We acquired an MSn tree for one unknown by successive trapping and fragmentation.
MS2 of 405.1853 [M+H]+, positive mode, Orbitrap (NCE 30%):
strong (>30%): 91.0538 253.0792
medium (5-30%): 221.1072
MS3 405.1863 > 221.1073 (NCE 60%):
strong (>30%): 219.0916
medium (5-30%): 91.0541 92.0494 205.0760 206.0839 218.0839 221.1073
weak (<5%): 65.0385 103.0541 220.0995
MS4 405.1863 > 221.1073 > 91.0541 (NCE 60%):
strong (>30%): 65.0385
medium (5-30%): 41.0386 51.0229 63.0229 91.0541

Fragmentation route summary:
C22H25N6S+ -(C7H12N4S)-> C15H13N2+ -(C8H6N2)-> C7H7+
Identify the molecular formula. C22H24N6S
Structure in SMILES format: c1ccc(Cn2c(CSc3nnnn3C3CCCCC3)nc3ccccc32)cc1
